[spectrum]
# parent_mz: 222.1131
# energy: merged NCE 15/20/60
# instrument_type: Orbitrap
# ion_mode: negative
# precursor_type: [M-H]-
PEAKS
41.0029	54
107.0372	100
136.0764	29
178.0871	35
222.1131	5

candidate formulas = C10H19F2NS (-1.1 ppm), C7H18ClN5O (+1.7 ppm), C12H17NO3 (-2.1 ppm), C6H18N5O2P (+2.5 ppm)
formula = C12H17NO3
precursor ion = C12H16NO3-
fragments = 178.0871 C10H12NO2-, 107.0372 C6H5NO-, 41.0029 C2HO-
name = Bucetin
smiles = CCOc1ccc(NC(=O)CC(C)O)cc1
